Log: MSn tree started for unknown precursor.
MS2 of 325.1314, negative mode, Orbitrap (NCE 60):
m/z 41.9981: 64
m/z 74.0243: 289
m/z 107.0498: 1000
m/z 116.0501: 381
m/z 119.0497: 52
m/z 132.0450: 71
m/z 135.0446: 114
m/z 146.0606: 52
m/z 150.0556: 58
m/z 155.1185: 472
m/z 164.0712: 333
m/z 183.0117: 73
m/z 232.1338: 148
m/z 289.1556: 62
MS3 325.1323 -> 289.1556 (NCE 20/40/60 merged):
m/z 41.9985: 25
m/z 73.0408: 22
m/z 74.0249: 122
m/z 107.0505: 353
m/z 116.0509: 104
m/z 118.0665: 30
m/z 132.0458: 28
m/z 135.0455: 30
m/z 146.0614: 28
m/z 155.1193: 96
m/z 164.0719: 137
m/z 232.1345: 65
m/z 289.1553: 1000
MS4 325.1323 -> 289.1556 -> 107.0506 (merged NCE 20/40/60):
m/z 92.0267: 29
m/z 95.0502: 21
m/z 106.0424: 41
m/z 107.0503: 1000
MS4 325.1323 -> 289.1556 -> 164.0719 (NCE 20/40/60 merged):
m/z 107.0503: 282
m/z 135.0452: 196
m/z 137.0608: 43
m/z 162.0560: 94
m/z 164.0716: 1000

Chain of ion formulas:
C16H22ClN2O3- -(ClH)-> C16H21N2O3- -(C9H14N2O2)-> C7H7O-
C16H22ClN2O3- -(ClH)-> C16H21N2O3- -(C7H11NO)-> C9H10NO2-
1. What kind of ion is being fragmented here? [M+Cl]-
2. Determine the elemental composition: C16H22N2O3
3. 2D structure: Cc1ccc(O)c(C(=O)NCC(=O)NC2CCCCC2)c1
